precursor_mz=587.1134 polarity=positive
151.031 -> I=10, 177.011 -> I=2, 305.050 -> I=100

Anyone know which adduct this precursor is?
[2M+Na]+
So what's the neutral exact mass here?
282.0609
Which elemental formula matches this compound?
C11H14N4OS2
What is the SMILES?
Cc1nc(CNC(=O)NCc2csc(C)n2)cs1
MS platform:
Bruker timsTOF Pro 2
Energy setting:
40 eV
Collision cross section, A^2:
228.0
